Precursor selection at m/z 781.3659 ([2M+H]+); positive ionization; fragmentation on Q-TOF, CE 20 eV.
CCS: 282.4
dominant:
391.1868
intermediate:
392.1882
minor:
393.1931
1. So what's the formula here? C20H26N2O6
2. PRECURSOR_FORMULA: C40H53N4O12+
3. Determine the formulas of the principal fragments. 391.1868 C20H27N2O6+
